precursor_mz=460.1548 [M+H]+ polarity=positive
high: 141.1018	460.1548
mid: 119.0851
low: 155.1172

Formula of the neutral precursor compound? C22H23ClFN5O3. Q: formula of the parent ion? C22H24ClFN5O3+. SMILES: COc1cc2ncnc(Nc3cccc(Cl)c3F)c2cc1OC(=O)N1CCN(C)CC1C. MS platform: Orbitrap ID-X. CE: NCE 20.
